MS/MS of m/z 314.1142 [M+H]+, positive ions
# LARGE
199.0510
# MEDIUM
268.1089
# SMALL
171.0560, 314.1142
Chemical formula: C16H15N3O4
Mass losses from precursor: CH2O2 (formic acid (or H2O + CO)) to 268.1089
Best-matching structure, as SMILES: O=C(O)C1CCCN1C(=O)c1cccc(Oc2cnccn2)c1
MS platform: Bruker timsTOF Pro 2
Collision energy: 20 eV
Collision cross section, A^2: 173.3
